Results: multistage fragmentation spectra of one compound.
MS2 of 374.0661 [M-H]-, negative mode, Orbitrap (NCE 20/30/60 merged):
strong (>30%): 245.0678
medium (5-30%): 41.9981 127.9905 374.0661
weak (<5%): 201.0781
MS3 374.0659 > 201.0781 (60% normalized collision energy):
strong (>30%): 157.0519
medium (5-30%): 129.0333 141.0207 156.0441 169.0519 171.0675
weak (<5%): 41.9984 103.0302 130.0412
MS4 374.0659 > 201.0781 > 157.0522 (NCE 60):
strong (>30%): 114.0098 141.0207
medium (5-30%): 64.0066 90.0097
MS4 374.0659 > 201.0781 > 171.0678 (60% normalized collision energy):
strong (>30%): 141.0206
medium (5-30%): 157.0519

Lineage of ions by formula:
C16H13ClN5O4- -(C6H4ClNO3)-> C10H9N4O- -(CH2O)-> C9H7N4-
What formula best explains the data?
C16H14ClN5O4
Translate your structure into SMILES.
Cn1c(=O)[nH]c(=O)c2cc(C(=O)NCCOc3ncccc3Cl)cnc21
